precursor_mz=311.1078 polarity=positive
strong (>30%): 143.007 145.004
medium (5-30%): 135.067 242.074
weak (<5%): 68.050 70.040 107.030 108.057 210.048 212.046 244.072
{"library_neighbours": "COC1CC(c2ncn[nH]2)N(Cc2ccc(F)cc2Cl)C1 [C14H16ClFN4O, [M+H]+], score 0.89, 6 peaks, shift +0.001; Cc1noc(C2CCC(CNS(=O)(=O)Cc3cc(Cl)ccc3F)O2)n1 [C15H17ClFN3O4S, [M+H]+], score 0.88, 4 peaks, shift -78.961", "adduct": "[M+H]+", "neutral_mass": "310.0997", "formula": "C14H16ClFN4O", "smiles": "c1(F)ccc(CN2CC(OC)CC2c2ncn[nH]2)cc1Cl", "instrument": "Bruker timsTOF Pro 2", "collision_energy": "40 eV", "ccs": "167.7"}
